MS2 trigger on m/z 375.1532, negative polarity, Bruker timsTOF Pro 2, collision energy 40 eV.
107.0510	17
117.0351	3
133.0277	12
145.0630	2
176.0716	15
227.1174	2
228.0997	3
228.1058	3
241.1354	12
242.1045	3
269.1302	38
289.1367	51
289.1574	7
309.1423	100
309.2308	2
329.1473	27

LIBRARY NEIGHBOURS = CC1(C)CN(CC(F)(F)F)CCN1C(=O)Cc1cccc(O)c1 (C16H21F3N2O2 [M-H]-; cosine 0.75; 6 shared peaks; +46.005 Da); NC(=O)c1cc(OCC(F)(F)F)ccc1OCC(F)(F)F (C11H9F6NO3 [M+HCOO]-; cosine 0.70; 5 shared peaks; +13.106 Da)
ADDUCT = [M+HCOO]-
CANDIDATE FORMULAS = C16H21F3N2O2 (-1.6 ppm), C16H27ClN2OS (+5.3 ppm), C22H19FN2 (+5.4 ppm), C18H28Cl2O (+9.9 ppm); 44 CHNOPSFCl formulas within 10 ppm
FORMULA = C16H21F3N2O2
FRAGMENTS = 329.1473 C16H20F3N2O2-; 309.1423 C16H19F2N2O2-; 176.0716 C10H10NO2-; 133.0277 C6H4F3-; 117.0351 C8H5O-
NEUTRAL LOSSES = CH2O2 (formic acid from the adduct) to 329.1473
RDBE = 6
NAME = 2-(3-hydroxyphenyl)-1-[6-methyl-4-(2,2,2-trifluoroethyl)-1,4-diazepan-1-yl]ethan-1-one
SMILES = c1ccc(O)cc1CC(=O)N1CCN(CC(F)(F)F)CC(C)C1
